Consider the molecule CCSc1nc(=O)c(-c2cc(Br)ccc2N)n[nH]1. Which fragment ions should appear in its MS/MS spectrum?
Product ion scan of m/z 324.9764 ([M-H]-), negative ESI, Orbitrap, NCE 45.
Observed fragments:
>30%: 57.975, 296.944 [C9H6BrN4OS-] | 5-30%: 78.918 [Br-], 237.961, 278.933 [C9H4BrN4S-], 306.965 [C11H8BrN4S-], 324.975 [C11H10BrN4OS-] | <5%: 41.014, 41.998 [CNO-], 194.955, 209.955, 219.950 [C8H3BrN3-], 222.950
